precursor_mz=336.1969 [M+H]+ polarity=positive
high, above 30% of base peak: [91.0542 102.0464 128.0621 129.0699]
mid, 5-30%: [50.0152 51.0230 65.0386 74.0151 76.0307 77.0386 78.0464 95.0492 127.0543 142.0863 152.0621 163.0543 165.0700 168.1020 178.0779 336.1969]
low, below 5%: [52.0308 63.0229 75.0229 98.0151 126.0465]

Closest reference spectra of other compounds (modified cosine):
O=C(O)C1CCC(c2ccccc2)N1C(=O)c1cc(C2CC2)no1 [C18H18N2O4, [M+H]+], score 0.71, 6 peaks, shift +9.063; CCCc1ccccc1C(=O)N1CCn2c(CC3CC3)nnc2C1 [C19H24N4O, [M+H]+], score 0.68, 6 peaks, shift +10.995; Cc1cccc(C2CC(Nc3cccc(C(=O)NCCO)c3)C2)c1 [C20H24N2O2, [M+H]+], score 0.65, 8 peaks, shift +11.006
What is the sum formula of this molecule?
C22H25NO2
Fragmentation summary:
129.0699 C10H9+; 128.0621 C10H8+; 102.0464 C8H6+; 91.0542 C7H7+; 78.0464 C6H6+; 76.0307 C6H4+; 65.0386 C5H5+; 50.0152 C4H2+
Key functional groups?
carboxylic acid; tertiary amine; benzene ring; piperidine
Which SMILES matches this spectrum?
O=C(O)C1CCCN(CCC=C(c2ccccc2)c2ccccc2)C1
Instrument:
Orbitrap ID-X, MSn scans merged into one pseudo-MS2
Which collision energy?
merged NCE 20/40/45/60
